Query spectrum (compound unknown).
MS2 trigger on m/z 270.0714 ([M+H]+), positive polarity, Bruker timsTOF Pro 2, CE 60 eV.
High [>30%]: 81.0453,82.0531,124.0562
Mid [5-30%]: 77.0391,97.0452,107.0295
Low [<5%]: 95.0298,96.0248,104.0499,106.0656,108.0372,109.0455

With [M+H]+ as the ion type, we get M = 270.0714 - 1.0073 = 269.0641.
Mass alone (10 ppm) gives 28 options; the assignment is C11H12FN3O2S, error +2.6 ppm, RDBE 7.
Main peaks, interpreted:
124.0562 C7H7FN+, loss of C4H6N2O2S
107.0295 C7H4F+, loss of C4H9N3O2S
97.0452 C6H6F+, loss of C5H7N3O2S
82.0531 C4H6N2+, loss of C7H7FNO2S
77.0391 C6H5+, loss of C5H8FN3O2S; phenyl
Structural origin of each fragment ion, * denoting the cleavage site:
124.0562 *Nc1ccc(F)cc1C
107.0295 *c1ccc(F)cc1C
97.0452 *c1ccc(F)cc1*
82.0531 *c1cnn(C)c1
Confirmed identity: N-(4-fluoro-2-methylphenyl)-1-methyl-1H-pyrazole-4-sulfonamide, C11H12FN3O2S, Cc1cc(F)ccc1NS(=O)(=O)c1cnn(C)c1
